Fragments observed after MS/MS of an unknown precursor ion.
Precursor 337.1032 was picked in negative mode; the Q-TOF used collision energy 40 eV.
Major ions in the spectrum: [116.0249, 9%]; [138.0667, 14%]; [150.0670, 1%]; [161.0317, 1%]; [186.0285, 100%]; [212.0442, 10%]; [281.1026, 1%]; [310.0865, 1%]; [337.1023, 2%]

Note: [M-H]- assumed; M = 337.1032 + 1.0073 = 338.1105 Da.
Taking C14H13F3N6O from the 80 candidates at 10 ppm (+0.5 ppm error, RDBE 10).
The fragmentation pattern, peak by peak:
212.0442 C9H5F3N3-, loss of C5H7N3O
186.0285 C7H3F3N3-, loss of C7H9N3O
138.0667 C6H8N3O-, loss of C8H4F3N3
116.0249 C6H2N3-, loss of C8H10F3N3O
Substructures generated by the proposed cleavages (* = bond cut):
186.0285 *N(*)c1nc(C(F)(F)F)ccc1C#N
Annotated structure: 2-[4-(5-oxo-2,5-dihydro-1H-1,2,4-triazol-3-yl)piperidin-1-yl]-6-(trifluoromethyl)pyridine-3-carbonitrile (C14H13F3N6O), N#Cc1ccc(C(F)(F)F)nc1N1CCC(c2nc(=O)[nH][nH]2)CC1
